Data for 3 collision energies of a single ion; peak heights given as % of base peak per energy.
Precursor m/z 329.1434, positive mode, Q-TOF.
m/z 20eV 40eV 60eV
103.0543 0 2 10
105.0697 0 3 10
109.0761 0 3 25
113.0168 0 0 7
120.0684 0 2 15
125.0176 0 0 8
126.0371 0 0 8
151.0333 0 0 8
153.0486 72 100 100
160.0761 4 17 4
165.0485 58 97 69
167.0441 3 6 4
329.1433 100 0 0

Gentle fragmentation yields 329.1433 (C17H21N4OS+) as the main ion, while stronger fragmentation makes 153.0486 (C7H9N2S+) the main ion.
{"adduct": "[M+H]+", "fragments": "165.0485 C8H9N2S+; 160.0761 C10H10NO+; 153.0486 C7H9N2S+; 103.0543 C8H7+", "formula": "C17H20N4OS", "smiles": "s1c(C)cn2c(CNCCc3cccc(C(N)=O)c3)c(C)nc12"}
